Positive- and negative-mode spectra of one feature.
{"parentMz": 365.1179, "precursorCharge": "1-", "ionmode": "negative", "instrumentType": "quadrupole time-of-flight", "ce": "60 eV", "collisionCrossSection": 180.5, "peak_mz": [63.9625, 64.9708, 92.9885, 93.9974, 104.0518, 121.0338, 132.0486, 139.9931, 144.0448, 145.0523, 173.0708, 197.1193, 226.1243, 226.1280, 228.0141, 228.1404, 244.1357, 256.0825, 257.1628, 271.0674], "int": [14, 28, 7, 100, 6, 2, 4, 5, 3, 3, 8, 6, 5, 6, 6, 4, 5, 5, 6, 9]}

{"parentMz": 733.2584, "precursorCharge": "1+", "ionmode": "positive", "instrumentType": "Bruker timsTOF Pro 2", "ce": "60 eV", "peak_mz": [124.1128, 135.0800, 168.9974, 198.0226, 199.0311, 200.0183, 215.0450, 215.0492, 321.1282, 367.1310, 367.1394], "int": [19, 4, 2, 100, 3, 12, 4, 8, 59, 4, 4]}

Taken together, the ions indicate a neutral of 366.1252 from 365.1179 as [M-H]-, 366.1256 from 733.2584 as [2M+H]+.
Formula: C17H22N2O5S
Fragments: from the [M-H]- precursor, 104.0518 C7H6N-, 93.9974 CH4NO2S-, 92.9885 CH3NO2S-, 64.9708 HO2S-, 63.9625 O2S-
Name: 1-[3-(methylsulfamoyl)benzoyl]-octahydro-1H-indole-2-carboxylic acid
Smiles: CNS(=O)(=O)c1cccc(C(=O)N2C(C(=O)O)CC3CCCCC32)c1
